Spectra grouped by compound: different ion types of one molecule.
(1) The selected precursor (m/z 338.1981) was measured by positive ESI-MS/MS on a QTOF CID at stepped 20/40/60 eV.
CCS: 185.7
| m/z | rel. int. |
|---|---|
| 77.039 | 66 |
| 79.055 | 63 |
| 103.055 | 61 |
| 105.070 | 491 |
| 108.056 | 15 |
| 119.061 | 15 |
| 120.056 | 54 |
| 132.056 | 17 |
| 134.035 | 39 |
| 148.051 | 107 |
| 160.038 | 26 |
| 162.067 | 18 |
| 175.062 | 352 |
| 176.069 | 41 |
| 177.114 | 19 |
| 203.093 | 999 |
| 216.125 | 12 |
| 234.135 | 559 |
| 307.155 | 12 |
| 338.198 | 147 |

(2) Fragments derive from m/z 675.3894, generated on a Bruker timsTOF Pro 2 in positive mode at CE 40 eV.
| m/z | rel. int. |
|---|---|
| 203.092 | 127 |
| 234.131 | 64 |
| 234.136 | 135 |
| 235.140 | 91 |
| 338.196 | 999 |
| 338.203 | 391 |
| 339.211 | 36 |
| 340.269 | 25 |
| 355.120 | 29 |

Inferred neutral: 337.1908 from 338.1981 as [M+H]+, 337.1911 from 675.3894 as [2M+H]+
1. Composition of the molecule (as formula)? C19H23N5O
2. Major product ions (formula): from the [2M+H]+ precursor, 338.196 C19H24N5O+, 234.136 C11H16N5O+, 203.092 C10H11N4O+
3. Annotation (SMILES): c1ccccc1C(C)N(C)C(=O)c1cn(CC)nc1-c1cnn(C)c1
